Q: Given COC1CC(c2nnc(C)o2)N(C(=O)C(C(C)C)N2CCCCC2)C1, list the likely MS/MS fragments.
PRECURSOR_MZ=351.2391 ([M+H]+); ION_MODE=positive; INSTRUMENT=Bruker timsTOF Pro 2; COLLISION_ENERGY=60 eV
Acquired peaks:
84.0811 [22] "C5H10N+"
98.0970 [2] "C6H12N+"
110.0971 [19] "C7H12N+"
125.1207 [12] "C8H15N+"
140.1443 [100] "C9H18N+"
